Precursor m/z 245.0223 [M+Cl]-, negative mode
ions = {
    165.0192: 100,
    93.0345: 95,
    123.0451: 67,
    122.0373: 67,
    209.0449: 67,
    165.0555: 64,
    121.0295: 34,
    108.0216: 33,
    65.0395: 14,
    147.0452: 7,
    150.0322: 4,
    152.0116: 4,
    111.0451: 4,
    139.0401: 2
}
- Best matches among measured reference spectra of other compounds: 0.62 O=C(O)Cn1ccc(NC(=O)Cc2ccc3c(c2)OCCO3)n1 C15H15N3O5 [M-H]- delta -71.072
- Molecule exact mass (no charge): 210.0528
- Which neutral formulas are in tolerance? C6H6F4N4 (+0.2 ppm), C10H10O5 (+0.4 ppm), C8H12F2O2S (+1.4 ppm), C11H14S2 (-3.8 ppm), C5H11ClN4O3 (+4.4 ppm)
- State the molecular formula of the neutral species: C10H10O5
- Formula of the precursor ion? C10H10ClO5-
- Losses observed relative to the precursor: ClH (hydrogen chloride) to 209.0449
- Biosynthetic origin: Shikimates and Phenylpropanoids > Coumarins > Isocoumarins
- Groups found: lactone, phenol, alcohol, benzene ring
- Best-matching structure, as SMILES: CC1OC(=O)c2c(O)ccc(O)c2C1O
- What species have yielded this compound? Paraconiothyrium sporulosum
- MS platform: Orbitrap ID-X, MSn scans merged into one pseudo-MS2
- CE: merged NCE 15/20/40/60
